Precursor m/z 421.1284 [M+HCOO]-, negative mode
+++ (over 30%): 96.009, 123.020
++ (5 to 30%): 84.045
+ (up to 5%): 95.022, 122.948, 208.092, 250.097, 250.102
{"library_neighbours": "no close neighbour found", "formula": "C18H21ClN4O3", "fragments": "250.102 C14H17ClNO-, 123.020 C5H3N2O2-, 96.009 C4H2NO2-, 84.045 C4H6NO-", "groups": "amide, urea, benzene ring, piperidine, aryl chloride", "name": "N-[(3-carbamoyl-1,2-oxazol-5-yl)methyl]-4-(4-chlorophenyl)-4-methylpiperidine-1-carboxamide", "smiles": "CC1(c2ccc(Cl)cc2)CCN(C(=O)NCc2cc(C(N)=O)no2)CC1", "instrument": "Bruker timsTOF Pro 2", "collision_energy": "60 eV", "ccs": "201.5"}
